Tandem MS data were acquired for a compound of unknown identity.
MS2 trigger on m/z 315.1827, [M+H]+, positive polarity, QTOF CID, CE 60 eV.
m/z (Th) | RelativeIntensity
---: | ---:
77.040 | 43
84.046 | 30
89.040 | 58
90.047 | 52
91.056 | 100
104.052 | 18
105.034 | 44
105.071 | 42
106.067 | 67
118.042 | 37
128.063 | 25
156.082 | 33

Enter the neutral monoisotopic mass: 314.1743. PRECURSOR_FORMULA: C17H23N4O2+. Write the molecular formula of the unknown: C17H22N4O2. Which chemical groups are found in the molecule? amide; benzene ring; pyrazole. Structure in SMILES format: Cc1cc(C)n(Cc2ccc(C(=O)NCCCC(N)=O)cc2)n1.
